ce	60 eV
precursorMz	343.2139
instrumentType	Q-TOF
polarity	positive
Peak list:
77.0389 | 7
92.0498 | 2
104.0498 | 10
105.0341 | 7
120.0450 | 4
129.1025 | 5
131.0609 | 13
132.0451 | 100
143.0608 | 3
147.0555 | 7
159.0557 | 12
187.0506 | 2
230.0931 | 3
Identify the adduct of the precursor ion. [M+H]+
Composition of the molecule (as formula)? C19H26N4O2
Report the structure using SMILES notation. CN(C)CCN(C(=O)Cn1ncc(=O)c2ccccc21)C1CCCC1
